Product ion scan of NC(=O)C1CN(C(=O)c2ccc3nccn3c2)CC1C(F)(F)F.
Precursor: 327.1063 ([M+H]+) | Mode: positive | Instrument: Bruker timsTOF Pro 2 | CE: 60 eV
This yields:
MAJOR at m/z 117.045	118.053	119.061	147.056.
MODERATE at m/z 78.034	95.061	146.072	174.067	214.098.
MINOR at m/z 91.030	145.040	282.086.
